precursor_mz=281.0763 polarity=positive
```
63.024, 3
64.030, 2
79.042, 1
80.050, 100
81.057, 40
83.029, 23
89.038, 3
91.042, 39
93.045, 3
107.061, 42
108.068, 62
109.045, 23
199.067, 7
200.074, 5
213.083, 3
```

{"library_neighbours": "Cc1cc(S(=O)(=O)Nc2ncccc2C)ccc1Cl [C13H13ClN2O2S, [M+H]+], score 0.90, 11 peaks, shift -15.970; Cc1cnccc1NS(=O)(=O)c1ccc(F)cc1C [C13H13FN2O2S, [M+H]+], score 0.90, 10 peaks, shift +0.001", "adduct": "[M+H]+", "candidate_formulas": "C13H13FN2O2S (+3.0 ppm), C18H10F2O (-3.4 ppm), C6H16ClF2N4O2P (+8.1 ppm), C8H11F3N6S (-9.9 ppm); 44 CHNOPSFCl formulas within 10 ppm", "formula": "C13H13FN2O2S", "precursor_ion": "C13H14FN2O2S+", "fragments": "109.045 C7H6F+; 108.068 C6H8N2+; 107.061 C6H7N2+; 93.045 C5H5N2+; 91.042 C6H5N+; 80.050 C5H6N+", "smiles": "Cc1cc(S(=O)(=O)Nc2ncccc2C)ccc1F", "name": "4-fluoro-3-methyl-N-(3-methylpyridin-2-yl)benzene-1-sulfonamide", "instrument": "Bruker timsTOF Pro 2", "collision_energy": "60 eV", "ccs": "160.4"}
